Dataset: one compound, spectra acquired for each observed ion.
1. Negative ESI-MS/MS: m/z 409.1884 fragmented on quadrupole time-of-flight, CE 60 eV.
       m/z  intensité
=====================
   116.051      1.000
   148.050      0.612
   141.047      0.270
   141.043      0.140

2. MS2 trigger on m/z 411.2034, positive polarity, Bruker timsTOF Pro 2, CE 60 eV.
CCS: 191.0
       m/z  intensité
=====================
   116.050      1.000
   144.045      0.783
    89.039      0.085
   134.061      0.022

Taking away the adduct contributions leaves 410.1957 from 409.1884 as [M-H]-, 410.1961 from 411.2034 as [M+H]+.
Formula	C22H26N4O4
Fragments	from the [M+H]+ precursor, 144.045 C9H6NO+, 116.050 C8H6N+
Smiles	COC1(c2nc(C3CCOCC3)no2)CCN(C(=O)c2cccc3cc[nH]c23)CC1
